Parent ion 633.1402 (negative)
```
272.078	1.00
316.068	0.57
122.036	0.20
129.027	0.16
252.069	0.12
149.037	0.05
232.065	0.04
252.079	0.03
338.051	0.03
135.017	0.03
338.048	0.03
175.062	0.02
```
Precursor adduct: [2M-H]-. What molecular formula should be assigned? C11H10F3N5O3. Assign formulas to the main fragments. 129.027 C5H3F2N2-, 122.036 C5H4N3O-. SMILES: O=C(O)Cn1cc(NC(=O)Cn2ccc(C(F)(F)F)n2)cn1. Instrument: Bruker timsTOF Pro 2. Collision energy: 40 eV. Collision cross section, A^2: 235.4.
